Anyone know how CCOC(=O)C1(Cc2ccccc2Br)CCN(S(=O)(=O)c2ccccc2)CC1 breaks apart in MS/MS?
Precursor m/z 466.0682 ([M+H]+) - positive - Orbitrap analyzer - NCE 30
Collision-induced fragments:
91.0537 (11, C7H7+), 141.0002 (24, C6H5O2S+), 170.0267 (64, C7H8NO2S+), 206.9798 (6, C10H8Br+), 235.0116 (28, C12H12Br+), 246.1489 (21, C15H20NO2+), 250.0223 (14, C12H13BrN+), 392.0305 (100, C18H19BrNO2S+), 466.0683 (7, C21H25BrNO4S+)
